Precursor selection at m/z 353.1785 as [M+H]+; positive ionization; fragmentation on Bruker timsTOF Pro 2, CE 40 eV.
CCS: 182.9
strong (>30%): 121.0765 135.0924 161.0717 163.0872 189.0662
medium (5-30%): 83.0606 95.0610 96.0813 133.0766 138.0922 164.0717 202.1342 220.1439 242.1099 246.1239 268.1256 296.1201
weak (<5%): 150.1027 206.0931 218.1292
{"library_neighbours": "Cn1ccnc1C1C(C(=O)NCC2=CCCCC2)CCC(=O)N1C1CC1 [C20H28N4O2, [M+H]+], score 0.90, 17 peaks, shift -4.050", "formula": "C17H22F2N4O2", "fragments": "296.1201 C14H16F2N3O2+; 268.1256 C13H16F2N3O+; 246.1239 C13H16N3O2+; 220.1439 C12H18N3O+; 189.0662 C10H9N2O2+; 133.0766 C8H9N2+; 121.0765 C7H9N2+; 83.0606 C4H7N2+", "smiles": "Cn1ccnc1C1C(C(=O)NC2CC(F)(F)C2)CCC(=O)N1C1CC1", "name": "(2S,3S)-1-cyclopropyl-N-(3,3-difluorocyclobutyl)-2-(1-methyl-1H-imidazol-2-yl)-6-oxopiperidine-3-carboxamide"}
